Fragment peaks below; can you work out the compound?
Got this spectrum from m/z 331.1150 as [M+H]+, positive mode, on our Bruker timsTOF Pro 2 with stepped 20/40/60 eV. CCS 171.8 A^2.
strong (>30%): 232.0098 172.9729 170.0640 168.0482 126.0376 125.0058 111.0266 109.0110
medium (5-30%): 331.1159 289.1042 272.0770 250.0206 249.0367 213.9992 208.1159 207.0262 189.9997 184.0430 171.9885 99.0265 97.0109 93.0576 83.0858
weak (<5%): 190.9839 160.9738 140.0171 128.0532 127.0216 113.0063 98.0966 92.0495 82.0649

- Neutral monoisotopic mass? 330.1072
- Formula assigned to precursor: C14H23N2O3S2+
- Fragment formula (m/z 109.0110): C6H5S+
- Which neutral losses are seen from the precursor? C2H2O (ketene) to 289.1042
- Chemical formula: C14H22N2O3S2
- Compute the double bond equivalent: 5
- Substructures: amide; sulfonamide; thiophene
- Any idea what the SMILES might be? CC(=O)NCCc1ccc(S(=O)(=O)NCC2CCCC2)s1
